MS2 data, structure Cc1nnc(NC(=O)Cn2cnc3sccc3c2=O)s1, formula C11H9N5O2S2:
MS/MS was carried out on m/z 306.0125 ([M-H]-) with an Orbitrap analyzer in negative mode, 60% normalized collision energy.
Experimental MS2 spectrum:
tall at m/z 150.9965 [C6H3N2OS-].
medium at m/z 233.0132, 190.9913 [C8H3N2O2S-], 114.0126 [C3H4N3S-], 57.9752.
short at m/z 165.0121 [C7H5N2OS-], 72.9861, 41.0141.
